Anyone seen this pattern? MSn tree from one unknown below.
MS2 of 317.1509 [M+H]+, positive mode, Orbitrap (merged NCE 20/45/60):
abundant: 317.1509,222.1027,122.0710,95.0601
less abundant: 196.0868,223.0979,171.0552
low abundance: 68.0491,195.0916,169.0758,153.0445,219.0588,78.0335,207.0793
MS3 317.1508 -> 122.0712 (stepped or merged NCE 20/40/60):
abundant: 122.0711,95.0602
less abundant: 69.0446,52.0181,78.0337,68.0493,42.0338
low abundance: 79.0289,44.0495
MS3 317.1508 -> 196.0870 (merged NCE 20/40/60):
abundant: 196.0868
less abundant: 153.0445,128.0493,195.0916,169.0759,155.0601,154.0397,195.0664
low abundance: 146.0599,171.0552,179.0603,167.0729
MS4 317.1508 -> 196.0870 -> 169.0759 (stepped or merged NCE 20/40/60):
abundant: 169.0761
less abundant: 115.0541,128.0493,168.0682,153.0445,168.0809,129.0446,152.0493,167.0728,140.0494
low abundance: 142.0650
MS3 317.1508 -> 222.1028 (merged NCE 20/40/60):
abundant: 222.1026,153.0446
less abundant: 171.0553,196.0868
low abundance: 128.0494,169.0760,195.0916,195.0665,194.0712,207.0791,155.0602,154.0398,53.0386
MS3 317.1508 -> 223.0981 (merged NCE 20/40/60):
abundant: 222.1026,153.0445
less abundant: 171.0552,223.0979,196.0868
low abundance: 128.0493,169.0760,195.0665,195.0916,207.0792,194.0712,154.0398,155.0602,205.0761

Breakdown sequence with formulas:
C18H17N6+ -(C12H9N3)-> C6H8N3+
C18H17N6+ -(C6H7N3)-> C12H10N3+ -(CHN)-> C11H9N2+
C18H17N6+ -(C4H5N3)-> C14H12N3+
C18H17N6+ -(C5H6N2)-> C13H11N4+
{"formula": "C18H16N6", "smiles": "N#Cc1cc2ccccc2nc1N1CCN(c2ccncn2)CC1"}
